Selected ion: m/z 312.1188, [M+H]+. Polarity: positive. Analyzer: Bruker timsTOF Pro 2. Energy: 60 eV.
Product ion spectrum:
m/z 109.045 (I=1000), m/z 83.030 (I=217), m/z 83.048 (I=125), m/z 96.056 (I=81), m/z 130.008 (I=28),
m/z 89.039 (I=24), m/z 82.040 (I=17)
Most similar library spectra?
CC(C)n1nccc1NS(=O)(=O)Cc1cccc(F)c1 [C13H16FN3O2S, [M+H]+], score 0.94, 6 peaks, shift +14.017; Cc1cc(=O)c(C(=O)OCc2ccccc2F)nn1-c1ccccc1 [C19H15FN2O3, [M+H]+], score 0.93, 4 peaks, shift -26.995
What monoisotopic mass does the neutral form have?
311.1104
Elemental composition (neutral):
C14H18FN3O2S
Which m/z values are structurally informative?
109.045 = fluorobenzyl
Structure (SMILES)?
CC(C)Cn1nccc1NS(=O)(=O)Cc1cccc(F)c1
Identified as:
1-(3-fluorophenyl)-N-[1-(2-methylpropyl)-1H-pyrazol-5-yl]methanesulfonamide
